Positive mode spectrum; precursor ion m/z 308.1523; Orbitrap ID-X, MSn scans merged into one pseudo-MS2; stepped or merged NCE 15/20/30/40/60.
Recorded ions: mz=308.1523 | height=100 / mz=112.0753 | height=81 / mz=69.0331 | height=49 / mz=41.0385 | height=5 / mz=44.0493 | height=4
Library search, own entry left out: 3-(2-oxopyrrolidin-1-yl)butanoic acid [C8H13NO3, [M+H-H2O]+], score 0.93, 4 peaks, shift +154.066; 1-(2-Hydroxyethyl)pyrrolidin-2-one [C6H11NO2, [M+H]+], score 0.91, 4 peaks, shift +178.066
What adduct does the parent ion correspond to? [M+H]+
What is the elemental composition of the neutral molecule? C16H22ClN3O
Which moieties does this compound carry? amide; tertiary amine; aniline nitrogen; benzene ring; piperazine; aryl chloride
What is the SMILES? O=C(NCCN1CCN(c2ccc(Cl)cc2)CC1)C1CC1
